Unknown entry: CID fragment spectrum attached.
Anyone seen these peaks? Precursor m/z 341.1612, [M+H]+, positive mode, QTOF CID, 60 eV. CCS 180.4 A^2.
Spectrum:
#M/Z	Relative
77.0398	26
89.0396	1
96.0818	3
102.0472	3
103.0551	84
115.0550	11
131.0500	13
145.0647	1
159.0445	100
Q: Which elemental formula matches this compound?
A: C18H20N4O3
Q: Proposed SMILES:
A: Cc1c(C(=O)N2CCCC(O)(Cn3ccnn3)C2)oc2ccccc12
